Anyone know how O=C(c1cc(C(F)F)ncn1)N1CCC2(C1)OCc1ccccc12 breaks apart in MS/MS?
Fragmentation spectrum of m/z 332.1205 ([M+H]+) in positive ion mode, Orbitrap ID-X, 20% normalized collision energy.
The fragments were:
159.0804 100 C11H11O+
157.0885 64 C11H11N+
314.1101 64 C17H14F2N3O+
131.0855 56 C10H11+
186.0474 34 C7H6F2N3O+
332.1204 28 C17H16F2N3O2+
141.0698 27 C11H9+
129.0699 15 C10H9+
286.1153 10 C16H14F2N3+
296.0994 6 C17H12F2N3+
174.0475 5 C6H6F2N3O+
158.0961 3 C11H12N+
304.0895 3 C15H12F2N3O2+
131.0491 3 C9H7O+
105.0699 2 C8H9+
